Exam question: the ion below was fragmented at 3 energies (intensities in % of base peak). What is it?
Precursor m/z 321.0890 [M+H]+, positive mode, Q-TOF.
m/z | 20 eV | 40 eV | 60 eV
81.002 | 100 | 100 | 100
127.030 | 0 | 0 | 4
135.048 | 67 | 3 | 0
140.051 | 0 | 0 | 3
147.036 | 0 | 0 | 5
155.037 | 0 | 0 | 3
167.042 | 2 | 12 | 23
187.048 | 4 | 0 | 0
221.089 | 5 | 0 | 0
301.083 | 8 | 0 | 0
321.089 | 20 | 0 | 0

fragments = 135.048 C5H11O2S+, 81.002 CH5O2S+
formula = C13H15F3N2O2S
smiles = CC(CCS(C)(=O)=O)Nc1ccc(C(F)(F)F)c(C#N)c1
name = 5-[(4-methanesulfonylbutan-2-yl)amino]-2-(trifluoromethyl)benzonitrile
